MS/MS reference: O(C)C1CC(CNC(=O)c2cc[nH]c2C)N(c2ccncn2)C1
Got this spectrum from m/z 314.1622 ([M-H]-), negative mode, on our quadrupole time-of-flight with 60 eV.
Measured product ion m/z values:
strong (>30%): 80.051 [C5H6N-] 105.046 [C6H5N2-]
medium (5-30%): 93.045 [C5H5N2-]
weak (<5%): 94.041 [C4H4N3-] 117.043
CCS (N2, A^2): 182.8
